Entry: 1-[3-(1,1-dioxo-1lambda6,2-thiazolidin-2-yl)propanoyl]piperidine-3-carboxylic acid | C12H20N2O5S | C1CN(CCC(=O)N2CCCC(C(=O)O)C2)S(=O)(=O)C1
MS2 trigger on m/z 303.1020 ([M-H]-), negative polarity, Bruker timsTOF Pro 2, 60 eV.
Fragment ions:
(63.9627, 18) (O2S-);
(64.9711, 42) (HO2S-);
(70.0315, 3) (C3H4NO-);
(91.9815, 100) (CH2NO2S-);
(120.0128, 66) (C3H6NO2S-);
(128.0721, 20) (C6H10NO2-);
(138.0929, 6) (C8H12NO-)
